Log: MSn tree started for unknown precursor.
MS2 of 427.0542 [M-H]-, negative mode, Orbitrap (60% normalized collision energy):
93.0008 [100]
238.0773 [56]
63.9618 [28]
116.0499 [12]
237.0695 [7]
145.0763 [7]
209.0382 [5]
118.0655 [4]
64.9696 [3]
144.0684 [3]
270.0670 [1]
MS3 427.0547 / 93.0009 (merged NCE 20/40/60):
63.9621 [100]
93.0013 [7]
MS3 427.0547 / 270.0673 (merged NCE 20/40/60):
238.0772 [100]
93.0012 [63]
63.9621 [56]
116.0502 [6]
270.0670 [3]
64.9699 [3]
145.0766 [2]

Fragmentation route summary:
C18H20ClN2O4S2-, minus C16H15ClN2O2S gives C2H5O2S-
1. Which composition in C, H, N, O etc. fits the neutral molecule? C18H21ClN2O4S2
2. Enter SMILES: CCS(=O)(=O)N1CCc2ccc(NS(=O)(=O)Cc3ccc(Cl)cc3)cc2C1
